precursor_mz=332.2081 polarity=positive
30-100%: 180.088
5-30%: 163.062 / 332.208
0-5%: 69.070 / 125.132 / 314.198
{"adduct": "[M+H]+", "formula": "C17H25N5O2", "smiles": "CC(C)C1CCC(C(=O)NCCc2nnc3c(=O)[nH]ccn23)CC1", "instrument": "Orbitrap ID-X", "collision_energy": "NCE 20"}
